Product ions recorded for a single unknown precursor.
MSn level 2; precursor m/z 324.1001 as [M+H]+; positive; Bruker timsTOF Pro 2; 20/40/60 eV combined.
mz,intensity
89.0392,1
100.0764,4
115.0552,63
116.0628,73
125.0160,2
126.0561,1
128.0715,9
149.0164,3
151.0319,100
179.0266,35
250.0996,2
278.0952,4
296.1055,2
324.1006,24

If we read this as [M+H]+, the neutral should be 324.1001 - 1.0073 = 323.0928 Da.
63 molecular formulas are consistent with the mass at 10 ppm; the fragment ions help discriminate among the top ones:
C16H18ClNO4 +1.2 ppm, 99%
C15H18NO5P +1.7 ppm, 99%
C12H11F2N7O2 -4.4 ppm, 99%
C13H15FN5O2P -5.9 ppm, 99%
Fragment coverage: C16H18ClNO4 equals C15H18NO5P. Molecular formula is C16H18ClNO4 (+1.2 ppm, RDBE 8).
Product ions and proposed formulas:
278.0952 C15H17ClNO2+, loss of formic acid (or H2O + CO) (CH2O2)
179.0266 C10H8ClO+, loss of C6H11NO3
151.0319 C9H8Cl+, loss of C7H11NO4
128.0715 C6H10NO2+, loss of C10H9ClO2
116.0628 C9H8+, loss of C7H11ClNO4
115.0552 C9H7+, loss of C7H12ClNO4
100.0764 C5H10NO+, loss of C11H9ClO3
Fragmentation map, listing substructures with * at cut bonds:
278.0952 *C1(O)CCCN(C(=O)C2(c3cccc(Cl)c3)CC2)C1
179.0266 *C(=O)C1(c2cccc(Cl)c2)CC1
151.0319 *C1(c2cccc(Cl)c2)CC1
116.0628 *c1cccc(C2(*)CC2)c1
Candidate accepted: O=C(O)C1(O)CCCN(C(=O)C2(c3cccc(Cl)c3)CC2)C1, C16H18ClNO4.
